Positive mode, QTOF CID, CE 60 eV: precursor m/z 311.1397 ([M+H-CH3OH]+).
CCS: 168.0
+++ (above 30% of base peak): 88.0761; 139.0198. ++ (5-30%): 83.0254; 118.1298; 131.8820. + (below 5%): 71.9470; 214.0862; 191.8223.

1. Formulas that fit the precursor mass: C19H22N2O4 (+2.0 ppm), C13H24F2N2O6 (-4.7 ppm), C12H19FN8O3 (+6.5 ppm); 56 CHNOPSFCl formulas within 10 ppm
2. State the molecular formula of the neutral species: C19H22N2O4
3. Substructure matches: amide, alcohol, methoxy, benzene ring, pyrrolidine
4. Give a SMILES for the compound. c1oc(C2CCC2)nc1C(=O)N1CC(O)CC1c1cccc(OC)c1
